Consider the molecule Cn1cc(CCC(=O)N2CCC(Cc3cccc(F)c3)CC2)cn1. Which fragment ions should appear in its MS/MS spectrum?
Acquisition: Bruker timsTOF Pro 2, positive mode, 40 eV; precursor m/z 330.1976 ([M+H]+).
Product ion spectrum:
95.061:84[C5H7N2+] 109.045:6[C7H6F+] 109.077:2 135.061:6[C9H8F+] 137.071:3[C7H9N2O+] 149.077:2[C10H10F+] 194.134:100[C12H17FN+]
